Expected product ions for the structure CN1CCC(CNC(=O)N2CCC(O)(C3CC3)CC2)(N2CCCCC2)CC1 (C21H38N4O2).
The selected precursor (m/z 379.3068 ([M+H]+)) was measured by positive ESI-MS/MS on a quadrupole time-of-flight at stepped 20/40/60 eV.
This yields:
abundant [above 30% of base peak]: 379.3075 [C21H39N4O2+] / 294.2188 [C16H28N3O2+] / 153.1031 [C8H13N2O+] | less abundant [5-30%]: 233.1659 [C14H21N2O+] / 238.1926 [C13H24N3O+] / 276.2080 [C16H26N3O+] / 107.0862 [C8H11+] / 110.0972 [C7H12N+] / 124.1130 [C8H14N+] / 79.0552 [C6H7+] | low abundance [below 5%]: 150.0921 [C9H12NO+] / 126.0560 [C6H8NO2+] / 82.0661 [C5H8N+] / 108.0824 [C7H10N+] / 91.0551 [C7H7+] / 95.0862 [C7H11+] / 251.1764 [C14H23N2O2+]
CCS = 198.7
